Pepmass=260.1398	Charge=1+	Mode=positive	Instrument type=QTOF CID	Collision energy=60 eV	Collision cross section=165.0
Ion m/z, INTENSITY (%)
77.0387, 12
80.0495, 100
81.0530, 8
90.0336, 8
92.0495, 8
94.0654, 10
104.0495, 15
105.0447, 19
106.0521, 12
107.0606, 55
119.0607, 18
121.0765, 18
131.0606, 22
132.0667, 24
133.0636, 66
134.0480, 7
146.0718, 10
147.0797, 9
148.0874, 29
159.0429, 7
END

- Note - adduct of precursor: [M+H]+
- Formula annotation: C14H17N3O2
- Which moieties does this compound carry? amide, benzene ring, pyrazole
- Assigned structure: C1OCCCC1C(=O)Nc1ccc2c(C)n[nH]c2c1
